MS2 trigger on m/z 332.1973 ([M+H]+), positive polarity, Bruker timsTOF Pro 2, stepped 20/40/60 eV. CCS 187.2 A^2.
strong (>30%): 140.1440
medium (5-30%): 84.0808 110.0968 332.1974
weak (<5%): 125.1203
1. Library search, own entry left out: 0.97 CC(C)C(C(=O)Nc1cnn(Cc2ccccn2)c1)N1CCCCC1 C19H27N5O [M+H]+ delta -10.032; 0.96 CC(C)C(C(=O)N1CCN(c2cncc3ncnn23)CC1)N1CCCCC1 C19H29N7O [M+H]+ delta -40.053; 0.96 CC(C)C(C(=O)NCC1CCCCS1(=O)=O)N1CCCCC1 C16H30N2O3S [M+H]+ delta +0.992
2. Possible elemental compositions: C18H25N3O3 (+1.3 ppm), C12H27F2N3O5 (-5.6 ppm), C18H25F4N (-6.9 ppm); 24 CHNOPSFCl formulas within 10 ppm
3. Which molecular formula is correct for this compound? C18H25N3O3
4. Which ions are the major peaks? 140.1440 C9H18N+; 125.1203 C8H15N+; 110.0968 C7H12N+; 84.0808 C5H10N+
5. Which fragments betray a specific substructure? 84.0808 = tetrahydropyridinium (piperidine type)
6. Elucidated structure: CC(C)C(C(=O)Nc1ccc2c(c1)NC(=O)CO2)N1CCCCC1
